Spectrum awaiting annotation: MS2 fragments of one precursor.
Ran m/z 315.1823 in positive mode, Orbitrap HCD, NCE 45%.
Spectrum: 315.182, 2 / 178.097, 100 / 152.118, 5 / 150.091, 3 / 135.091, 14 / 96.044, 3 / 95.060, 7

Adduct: [M+H]+
Neutral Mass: 314.1743
Precursor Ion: C17H23N4O2+
Fragments: 178.097 C9H12N3O+; 152.118 C8H14N3+; 135.091 C8H11N2+; 95.060 C5H7N2+
Formula: C17H22N4O2
Rdbe: 9
Groups: urea; benzene ring; pyrazole
Smiles: CCOc1ccc(NC(=O)N2CC(Cn3cc(C)cn3)C2)cc1
Name: N-(4-ethoxyphenyl)-3-[(4-methyl-1H-pyrazol-1-yl)methyl]azetidine-1-carboxamide
